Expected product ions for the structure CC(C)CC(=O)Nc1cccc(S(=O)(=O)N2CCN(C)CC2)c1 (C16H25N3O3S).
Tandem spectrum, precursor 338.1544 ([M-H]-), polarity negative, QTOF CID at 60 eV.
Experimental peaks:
**Abundant** 90.0360 [C6H4N-], 91.0432 [C6H5N-], 175.1005 [C11H13NO-]
**Less abundant** 118.0295 [C7H4NO-]
Collision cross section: 182.2
